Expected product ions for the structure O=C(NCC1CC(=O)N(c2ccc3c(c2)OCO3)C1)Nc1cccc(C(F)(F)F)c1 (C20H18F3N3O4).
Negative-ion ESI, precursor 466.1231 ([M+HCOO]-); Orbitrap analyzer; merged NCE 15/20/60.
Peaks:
# intense [> 30 %]
160.037
# moderate [5–30 %]
259.072 420.117
